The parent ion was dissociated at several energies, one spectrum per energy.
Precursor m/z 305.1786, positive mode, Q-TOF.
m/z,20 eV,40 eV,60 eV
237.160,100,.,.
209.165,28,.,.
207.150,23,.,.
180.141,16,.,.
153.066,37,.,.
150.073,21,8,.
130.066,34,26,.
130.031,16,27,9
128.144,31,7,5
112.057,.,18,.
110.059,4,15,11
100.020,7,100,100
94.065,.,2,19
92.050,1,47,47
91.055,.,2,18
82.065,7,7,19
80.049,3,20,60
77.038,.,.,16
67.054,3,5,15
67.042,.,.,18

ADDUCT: [M+H]+
FRAGMENTS: 128.144 C8H18N+, 67.054 C5H7+, 67.042 C4H5N+
FORMULA: C13H22F2N4O2
SMILES: CCC(CC)CN(CC)C(=O)c1cn(C(F)(F)CO)nn1
